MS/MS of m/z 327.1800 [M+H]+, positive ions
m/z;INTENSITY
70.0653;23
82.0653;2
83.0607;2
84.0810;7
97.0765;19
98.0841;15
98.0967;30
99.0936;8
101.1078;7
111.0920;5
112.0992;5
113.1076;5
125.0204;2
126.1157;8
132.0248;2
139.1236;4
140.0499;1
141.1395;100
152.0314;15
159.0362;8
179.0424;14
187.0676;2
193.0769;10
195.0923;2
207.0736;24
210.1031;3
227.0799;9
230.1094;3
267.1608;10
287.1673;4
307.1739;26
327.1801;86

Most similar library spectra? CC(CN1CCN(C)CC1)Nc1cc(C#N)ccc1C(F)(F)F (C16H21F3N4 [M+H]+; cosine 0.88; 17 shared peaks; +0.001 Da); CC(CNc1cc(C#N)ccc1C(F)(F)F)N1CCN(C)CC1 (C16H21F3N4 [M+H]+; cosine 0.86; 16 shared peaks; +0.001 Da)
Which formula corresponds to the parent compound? C16H21F3N4
Label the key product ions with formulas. 307.1739 C16H21F2N4+; 141.1395 C8H17N2+; 98.0967 C6H12N+
Compound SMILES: c1(C(F)(F)F)ccc(NC(C)CN2CCN(C)CC2)cc1C#N
Instrument: Bruker timsTOF Pro 2
Collision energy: 20/40/60 eV combined
CCS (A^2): 173.5
